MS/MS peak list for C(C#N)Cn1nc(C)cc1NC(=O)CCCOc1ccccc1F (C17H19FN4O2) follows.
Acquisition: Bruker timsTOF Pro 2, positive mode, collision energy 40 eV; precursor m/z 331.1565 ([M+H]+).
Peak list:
strong (>30%): 98.071 [C4H8N3+] 151.098
medium (5-30%): 119.086 [C9H11+] 134.072 [C7H8N3+] 124.051 110.072 [C5H8N3+] 125.040 [C7H6FO+] 166.098
